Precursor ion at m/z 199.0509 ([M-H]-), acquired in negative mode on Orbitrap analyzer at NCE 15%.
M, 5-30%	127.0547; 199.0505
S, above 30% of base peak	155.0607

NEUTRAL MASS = 200.0586
CANDIDATE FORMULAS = C8H12ClF3 (+1.1 ppm), C11H8N2O2 (-2.0 ppm), C6H9ClN6 (+2.3 ppm), C6H8F4N2O (+4.5 ppm)
FORMULA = C11H8N2O2
PRECURSOR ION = C11H7N2O2-
NEUTRAL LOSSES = CO2 (carbon dioxide) to 155.0607
GROUPS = carboxylic acid, benzene ring
SMILES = O=C(O)c1cnnc(-c2ccccc2)c1
